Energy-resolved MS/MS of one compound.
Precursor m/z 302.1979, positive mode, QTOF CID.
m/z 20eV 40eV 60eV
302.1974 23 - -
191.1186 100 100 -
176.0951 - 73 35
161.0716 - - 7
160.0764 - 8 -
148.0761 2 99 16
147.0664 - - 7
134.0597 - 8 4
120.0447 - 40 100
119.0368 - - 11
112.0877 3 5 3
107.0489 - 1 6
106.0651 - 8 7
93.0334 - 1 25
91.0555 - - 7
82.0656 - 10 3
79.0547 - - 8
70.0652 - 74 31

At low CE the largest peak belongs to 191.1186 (C11H15N2O+); by high CE, 120.0447 (C7H6NO+) is largest.
1. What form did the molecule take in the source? [M+H]+
2. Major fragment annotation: 191.1186 C11H15N2O+, 176.0951 C8H10N5+, 148.0761 C9H10NO+, 120.0447 C7H6NO+, 93.0334 C6H5O+, 82.0656 C5H8N+, 70.0652 C4H8N+
3. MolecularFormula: C16H23N5O
4. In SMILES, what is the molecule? CCc1nnc(CN2CCN(c3ccccc3O)CC2)n1C
